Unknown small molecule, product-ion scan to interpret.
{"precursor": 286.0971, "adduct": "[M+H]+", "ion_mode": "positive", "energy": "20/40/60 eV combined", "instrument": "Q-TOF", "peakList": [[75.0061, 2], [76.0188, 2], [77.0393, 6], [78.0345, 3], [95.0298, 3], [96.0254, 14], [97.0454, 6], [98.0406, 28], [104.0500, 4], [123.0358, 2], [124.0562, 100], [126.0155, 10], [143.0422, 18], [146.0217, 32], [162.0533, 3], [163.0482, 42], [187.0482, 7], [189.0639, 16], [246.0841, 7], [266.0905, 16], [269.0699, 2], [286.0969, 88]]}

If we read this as [M+H]+, the neutral should be 286.0971 - 1.0073 = 285.0898 Da.
Candidates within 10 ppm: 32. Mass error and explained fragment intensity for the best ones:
C8H9F2N9O 0.0 ppm, 89%
C13H11F4N3 +3.2 ppm, 93%
C11H8FN9 +4.0 ppm, 84%
C8H14F3N5OS +9.5 ppm, 85%
The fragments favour C13H11F4N3 (+3.2 ppm; RDBE 8).
Consistent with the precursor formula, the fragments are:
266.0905 C13H11F3N3+, loss of hydrogen fluoride (FH)
189.0639 C8H8F3N2+, loss of C5H4FN
163.0482 C6H6F3N2+, loss of C7H6FN
146.0217 C6H3F3N+, loss of C7H9FN2
143.0422 C6H5F2N2+, loss of C7H7F2N
126.0155 C6H2F2N+, loss of C7H10F2N2
124.0562 C7H7FN+, loss of C6H5F3N2
98.0406 C5H5FN+, loss of C8H7F3N2
96.0254 C5H3FN+, loss of C8H9F3N2
These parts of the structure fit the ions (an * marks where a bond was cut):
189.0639 *C(C)Nc1ccc(C(F)(F)F)cn1
163.0482 *Nc1ccc(C(F)(F)F)cn1
146.0217 *c1ccc(C(F)(F)F)cn1
124.0562 *C(C)c1cncc(F)c1
With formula C13H11F4N3, the structure that explains the spectrum is CC(Nc1ccc(C(F)(F)F)cn1)c1cncc(F)c1.
